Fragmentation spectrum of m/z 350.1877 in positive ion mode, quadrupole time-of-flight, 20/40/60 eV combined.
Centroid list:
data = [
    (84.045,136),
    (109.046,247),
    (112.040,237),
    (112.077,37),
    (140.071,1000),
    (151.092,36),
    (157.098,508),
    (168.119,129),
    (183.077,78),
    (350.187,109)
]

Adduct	[M+H]+
Formula	C18H24FN3O3
Groups	imide, urea, benzene ring, aryl fluoride
Smiles	CC(C)(CNC(=O)NCCCN1C(=O)CCC1=O)c1ccccc1F
